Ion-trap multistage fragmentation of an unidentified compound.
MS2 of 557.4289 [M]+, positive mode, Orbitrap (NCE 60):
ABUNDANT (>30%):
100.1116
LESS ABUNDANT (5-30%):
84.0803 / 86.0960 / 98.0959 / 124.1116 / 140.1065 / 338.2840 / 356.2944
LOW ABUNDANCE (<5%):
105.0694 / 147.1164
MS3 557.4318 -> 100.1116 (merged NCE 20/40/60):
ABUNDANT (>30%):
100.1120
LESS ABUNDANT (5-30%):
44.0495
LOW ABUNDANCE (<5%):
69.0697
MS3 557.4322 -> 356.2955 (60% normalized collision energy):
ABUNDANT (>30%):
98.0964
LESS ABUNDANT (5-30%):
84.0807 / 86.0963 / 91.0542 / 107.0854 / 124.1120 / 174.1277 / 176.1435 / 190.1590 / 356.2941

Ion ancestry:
C34H57N2O4+ -(C28H43NO4)-> C6H14N+
C34H57N2O4+ -(C10H19NO3)-> C24H38NO+
Formula: C34H57N2O4+
Smiles: CC(=O)OC1CC2CCC3C(CCC4(C)C3CC([N+]3(C)CCCCC3)C4OC(C)=O)C2(C)CC1N1CCCCC1
Name: Vecuronium
